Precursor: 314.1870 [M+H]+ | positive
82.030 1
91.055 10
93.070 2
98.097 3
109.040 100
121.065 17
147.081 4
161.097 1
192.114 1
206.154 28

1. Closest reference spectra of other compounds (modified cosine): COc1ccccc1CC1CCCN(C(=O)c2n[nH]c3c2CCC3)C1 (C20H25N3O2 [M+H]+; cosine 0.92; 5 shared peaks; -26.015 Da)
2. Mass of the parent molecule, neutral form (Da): 313.1790
3. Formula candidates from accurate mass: C18H23N3O2 (+2.2 ppm), C14H29ClFNO3 (-7.3 ppm), C15H27N3O2S (-8.5 ppm), C11H28FN5S2 (+8.6 ppm); 25 CHNOPSFCl formulas within 10 ppm
4. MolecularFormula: C18H23N3O2
5. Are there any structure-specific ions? 91.055 = benzyl/tropylium
6. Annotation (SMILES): COc1ccccc1CC1CCN(C(=O)c2cn[nH]c2C)CC1
7. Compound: 4-[(2-methoxyphenyl)methyl]-1-(5-methyl-1H-pyrazole-4-carbonyl)piperidine
8. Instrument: Bruker timsTOF Pro 2
9. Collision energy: 40 eV
10. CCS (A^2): 182.2
